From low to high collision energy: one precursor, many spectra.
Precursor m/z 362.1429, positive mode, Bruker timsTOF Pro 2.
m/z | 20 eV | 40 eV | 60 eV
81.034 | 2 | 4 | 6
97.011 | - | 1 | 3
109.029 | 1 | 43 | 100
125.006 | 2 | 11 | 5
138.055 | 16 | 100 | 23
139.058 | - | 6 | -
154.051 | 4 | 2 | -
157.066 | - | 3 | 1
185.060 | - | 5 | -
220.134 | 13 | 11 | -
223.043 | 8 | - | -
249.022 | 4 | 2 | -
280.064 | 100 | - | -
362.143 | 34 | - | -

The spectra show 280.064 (C13H14NO4S+) as the strongest signal at low energy, with 109.029 (C6H5O2+) taking its place at high energy.
Which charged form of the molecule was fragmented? [M+H]+
Q: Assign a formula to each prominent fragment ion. 280.064 C13H14NO4S+, 220.134 C13H18NO2+, 138.055 C7H8NO2+, 125.006 C6H5OS+, 109.029 C6H5O2+
Anyone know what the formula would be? C19H23NO4S
SMILES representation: CN(C(=O)c1occc1CS(=O)(=O)c1ccccc1)C1CCCCC1
